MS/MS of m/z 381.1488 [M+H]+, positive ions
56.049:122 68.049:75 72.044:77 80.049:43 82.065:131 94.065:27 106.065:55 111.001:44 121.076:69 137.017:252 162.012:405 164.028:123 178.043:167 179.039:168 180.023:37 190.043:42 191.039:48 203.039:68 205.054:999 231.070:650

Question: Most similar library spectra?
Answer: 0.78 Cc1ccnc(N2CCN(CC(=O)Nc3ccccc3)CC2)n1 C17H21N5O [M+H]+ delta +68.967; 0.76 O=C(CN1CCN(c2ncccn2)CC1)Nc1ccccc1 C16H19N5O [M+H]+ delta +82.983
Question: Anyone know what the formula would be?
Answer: C19H20N6OS
Question: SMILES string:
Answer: O=C(CN1CCN(c2ccnc(-c3nccs3)n2)CC1)Nc1ccccc1
Question: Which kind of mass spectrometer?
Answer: Orbitrap ID-X
Question: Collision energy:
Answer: NCE 60%
